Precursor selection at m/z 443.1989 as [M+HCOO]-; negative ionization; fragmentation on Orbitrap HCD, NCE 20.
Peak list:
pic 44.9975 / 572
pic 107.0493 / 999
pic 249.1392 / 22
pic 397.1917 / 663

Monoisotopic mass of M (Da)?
398.2006
Candidate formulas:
C23H27FN2O3 (+0.3 ppm), C15H29ClF2N6O2 (-0.4 ppm), C11H27F5N8S (+1.9 ppm), C18H30F4N2OS (-2.0 ppm), C19H31F4O2P (+2.3 ppm); 41 CHNOPSFCl formulas within 5 ppm
Formula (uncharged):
C23H27FN2O3
Assign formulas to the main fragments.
397.1917 C23H26FN2O3-
Double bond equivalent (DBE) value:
11
Moieties:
amide, benzene ring, piperidine, aryl fluoride
SMILES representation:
Cc1cccc(OCC(=O)N2CCCC(C)(C(=O)NCc3cccc(F)c3)C2)c1
Which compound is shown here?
N-[(3-FLUOROPHENYL)METHYL]-3-METHYL-1-[2-(3-METHYLPHENOXY)ACETYL]PIPERIDINE-3-CARBOXAMIDE
